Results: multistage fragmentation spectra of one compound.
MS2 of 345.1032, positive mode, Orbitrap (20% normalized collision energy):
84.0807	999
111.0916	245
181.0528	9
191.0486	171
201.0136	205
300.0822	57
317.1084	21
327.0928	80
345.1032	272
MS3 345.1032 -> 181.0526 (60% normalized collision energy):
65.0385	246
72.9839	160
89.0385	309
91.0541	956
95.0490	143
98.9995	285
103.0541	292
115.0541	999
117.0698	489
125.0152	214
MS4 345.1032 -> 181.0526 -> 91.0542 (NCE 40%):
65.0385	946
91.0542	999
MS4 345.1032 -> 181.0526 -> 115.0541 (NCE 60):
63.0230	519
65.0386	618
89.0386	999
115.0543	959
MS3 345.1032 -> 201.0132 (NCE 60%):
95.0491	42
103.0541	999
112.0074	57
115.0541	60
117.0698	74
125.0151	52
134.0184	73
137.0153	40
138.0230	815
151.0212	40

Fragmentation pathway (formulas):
C15H22ClN2O3S+ -(C6H12N2O2)-> C9H10ClOS+
- Precursor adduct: [M+H]+
- Which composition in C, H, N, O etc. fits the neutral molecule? C15H21ClN2O3S
- State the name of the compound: 2-chloro-N-(2-oxoazepan-3-yl)-5-(propan-2-yl)benzene-1-sulfonamide
- Annotated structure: CC(C)c1ccc(Cl)c(S(=O)(=O)NC2CCCCNC2=O)c1
